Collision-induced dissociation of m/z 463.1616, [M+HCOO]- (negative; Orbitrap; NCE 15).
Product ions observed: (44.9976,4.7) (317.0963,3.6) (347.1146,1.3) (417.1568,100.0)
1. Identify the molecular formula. C23H22N4O4
2. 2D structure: CCCc1nnc(-c2cc3ccccc3n2CC(=O)Nc2ccc3c(c2)OCCO3)o1
